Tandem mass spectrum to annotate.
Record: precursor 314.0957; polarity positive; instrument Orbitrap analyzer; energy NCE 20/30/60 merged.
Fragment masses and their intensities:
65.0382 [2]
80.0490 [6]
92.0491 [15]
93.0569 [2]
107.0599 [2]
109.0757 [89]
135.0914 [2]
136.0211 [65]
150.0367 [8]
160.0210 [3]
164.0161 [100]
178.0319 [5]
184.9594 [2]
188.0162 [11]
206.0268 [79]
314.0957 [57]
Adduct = [M+H]+
Formula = C16H15N3O2S
Smiles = O=C(CC1Sc2ccccc2NC1=O)NCc1cccnc1
